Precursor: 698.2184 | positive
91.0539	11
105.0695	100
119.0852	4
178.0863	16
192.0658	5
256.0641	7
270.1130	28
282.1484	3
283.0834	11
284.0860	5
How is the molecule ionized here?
[M+NH4]+
Predicted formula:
C34H36N2O9S2
Identity:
PTP1B-IN-2
Candidate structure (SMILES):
O=S(C)(=O)N(CC(=O)OC)c1ccc(CN(c2ccc(OCc3ccc(C)cc3)c(C(=O)OC)c2)S(=O)(=O)Cc2ccccc2)cc1
Instrument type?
Orbitrap ID-X
Which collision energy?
NCE 20
